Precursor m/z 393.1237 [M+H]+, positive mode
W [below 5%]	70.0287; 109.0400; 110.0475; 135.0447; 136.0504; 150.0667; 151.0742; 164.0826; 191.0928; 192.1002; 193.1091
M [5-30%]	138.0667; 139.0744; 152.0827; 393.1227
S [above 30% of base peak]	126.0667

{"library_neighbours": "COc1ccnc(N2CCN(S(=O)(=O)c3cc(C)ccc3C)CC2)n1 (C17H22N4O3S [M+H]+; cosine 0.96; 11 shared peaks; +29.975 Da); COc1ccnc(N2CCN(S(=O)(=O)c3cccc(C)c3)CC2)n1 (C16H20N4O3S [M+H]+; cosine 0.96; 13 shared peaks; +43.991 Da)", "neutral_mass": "392.1154", "candidate_formulas": "C19H30Cl2S2 (-0.4 ppm), C17H20N4O5S (+2.5 ppm), C11H18F5N6O2P (+3.9 ppm), C12H24Cl2F2N6S (+9.2 ppm); 163 CHNOPSFCl formulas within 10 ppm", "formula": "C17H20N4O5S", "fragments": "193.1091 C9H13N4O+, 164.0826 C8H10N3O+, 152.0827 C7H10N3O+, 138.0667 C6H8N3O+, 126.0667 C5H8N3O+, 109.0400 C5H5N2O+", "rdbe": "10", "smiles": "COC(=O)c1cccc(S(=O)(=O)N2CCN(c3nccc(OC)n3)CC2)c1", "instrument": "Bruker timsTOF Pro 2", "collision_energy": "40 eV", "ccs": "189.2"}
